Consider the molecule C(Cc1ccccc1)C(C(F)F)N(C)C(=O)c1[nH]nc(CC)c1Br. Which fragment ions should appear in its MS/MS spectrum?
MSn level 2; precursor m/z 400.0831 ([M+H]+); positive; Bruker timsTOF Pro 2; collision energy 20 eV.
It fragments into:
200.125 660 | 200.966 999 | 400.084 678
CCS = 174.7
